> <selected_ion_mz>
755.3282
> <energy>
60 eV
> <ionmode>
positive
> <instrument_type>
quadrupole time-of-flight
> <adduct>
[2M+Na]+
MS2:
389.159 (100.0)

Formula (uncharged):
C20H22N4O3
Assign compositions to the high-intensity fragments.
389.159 C20H22N4NaO3+
Degree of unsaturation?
12
